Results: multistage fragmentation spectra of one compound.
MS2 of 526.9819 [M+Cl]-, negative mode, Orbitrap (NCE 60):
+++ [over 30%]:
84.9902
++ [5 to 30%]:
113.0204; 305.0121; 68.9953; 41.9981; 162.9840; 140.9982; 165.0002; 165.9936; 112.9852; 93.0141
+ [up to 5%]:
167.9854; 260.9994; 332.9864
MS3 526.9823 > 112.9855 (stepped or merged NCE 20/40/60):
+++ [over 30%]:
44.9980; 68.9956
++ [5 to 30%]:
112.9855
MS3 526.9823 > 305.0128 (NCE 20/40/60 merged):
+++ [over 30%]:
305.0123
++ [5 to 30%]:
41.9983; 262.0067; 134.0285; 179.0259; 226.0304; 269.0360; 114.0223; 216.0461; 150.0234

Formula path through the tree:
C17H9Cl2F8N2O4- -(C15H9Cl2F5N2O2)-> C2F3O2-
1. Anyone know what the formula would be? C17H9ClF8N2O4
2. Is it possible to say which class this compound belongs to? Phenol ethers
3. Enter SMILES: O=C(NC(=O)c1c(F)cccc1F)Nc1ccc(OC(F)(F)C(F)OC(F)(F)F)c(Cl)c1
4. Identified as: Novaluron
